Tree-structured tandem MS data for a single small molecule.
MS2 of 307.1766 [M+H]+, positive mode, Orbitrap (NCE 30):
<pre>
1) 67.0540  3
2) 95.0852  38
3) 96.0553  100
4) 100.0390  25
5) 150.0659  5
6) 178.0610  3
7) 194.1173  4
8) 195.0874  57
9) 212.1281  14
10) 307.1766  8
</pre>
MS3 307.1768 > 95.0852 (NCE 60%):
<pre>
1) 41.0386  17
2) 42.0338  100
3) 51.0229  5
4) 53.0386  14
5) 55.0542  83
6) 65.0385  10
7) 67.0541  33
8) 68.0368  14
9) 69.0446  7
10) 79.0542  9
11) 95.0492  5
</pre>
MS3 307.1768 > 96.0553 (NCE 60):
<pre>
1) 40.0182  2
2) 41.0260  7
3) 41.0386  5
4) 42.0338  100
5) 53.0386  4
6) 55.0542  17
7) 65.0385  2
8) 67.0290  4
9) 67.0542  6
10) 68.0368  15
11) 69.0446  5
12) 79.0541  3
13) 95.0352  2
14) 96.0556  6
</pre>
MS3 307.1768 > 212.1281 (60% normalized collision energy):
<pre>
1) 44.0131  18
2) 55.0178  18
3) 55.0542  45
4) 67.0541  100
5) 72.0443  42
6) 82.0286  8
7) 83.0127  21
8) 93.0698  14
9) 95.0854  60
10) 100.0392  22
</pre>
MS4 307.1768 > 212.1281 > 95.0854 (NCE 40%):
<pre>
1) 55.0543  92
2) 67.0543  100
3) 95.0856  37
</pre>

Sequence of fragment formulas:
C15H23N4O3+ -(C8H12N4O3)-> C7H11+
C15H23N4O3+ -(C11H17NO3)-> C4H6N3+
C15H23N4O3+ -(C4H5N3)-> C11H18NO3+ -(C4H7NO3)-> C7H11+
{"formula": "C15H22N4O3", "smiles": "O=C(NC1CCC(CO)CC1)C1CC(=O)N(c2cn[nH]c2)C1"}
